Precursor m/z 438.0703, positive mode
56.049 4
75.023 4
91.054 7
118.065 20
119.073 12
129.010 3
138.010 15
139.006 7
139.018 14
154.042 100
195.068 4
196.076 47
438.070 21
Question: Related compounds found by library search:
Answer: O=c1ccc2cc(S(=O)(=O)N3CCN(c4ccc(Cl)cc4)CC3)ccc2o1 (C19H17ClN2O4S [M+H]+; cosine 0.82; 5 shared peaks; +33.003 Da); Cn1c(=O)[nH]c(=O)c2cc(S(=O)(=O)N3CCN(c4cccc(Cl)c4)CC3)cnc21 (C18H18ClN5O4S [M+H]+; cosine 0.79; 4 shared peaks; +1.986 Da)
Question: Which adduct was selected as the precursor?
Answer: [M+H]+
Question: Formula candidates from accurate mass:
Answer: C23H14F2NO4P (+0.4 ppm), C19H20ClN3O3S2 (-1.0 ppm), C13H19ClF3N3O6S (-1.1 ppm), C21H15ClF3NO4 (-2.6 ppm), C14H20ClF3NO7P (+2.8 ppm); 152 CHNOPSFCl formulas within 5 ppm
Question: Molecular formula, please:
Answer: C19H20ClN3O3S2
Question: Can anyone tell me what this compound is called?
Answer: 1-(4-CHLOROPHENYL)-4-{[4-(3-ETHYL-1,2-OXAZOL-5-YL)THIOPHEN-2-YL]SULFONYL}PIPERAZINE
Question: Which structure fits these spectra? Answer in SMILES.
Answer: CCc1cc(-c2csc(S(=O)(=O)N3CCN(c4ccc(Cl)cc4)CC3)c2)on1
Question: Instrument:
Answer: Orbitrap ID-X, MSn scans merged into one pseudo-MS2
Question: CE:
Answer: merged NCE 20/30/40/60
